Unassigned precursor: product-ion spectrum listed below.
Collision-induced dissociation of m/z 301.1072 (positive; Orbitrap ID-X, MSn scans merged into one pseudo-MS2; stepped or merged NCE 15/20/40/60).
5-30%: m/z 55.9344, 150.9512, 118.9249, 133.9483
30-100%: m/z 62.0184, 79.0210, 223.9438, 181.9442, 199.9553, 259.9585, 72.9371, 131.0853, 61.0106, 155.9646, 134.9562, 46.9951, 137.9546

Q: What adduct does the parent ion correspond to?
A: [M+H-H2O]+
Q: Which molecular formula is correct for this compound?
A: C17H18O6
Q: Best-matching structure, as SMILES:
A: O=c1cc(CCc2ccccc2)oc2c1C(O)C(O)C(O)C2O
Q: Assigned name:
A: Agarotetrol
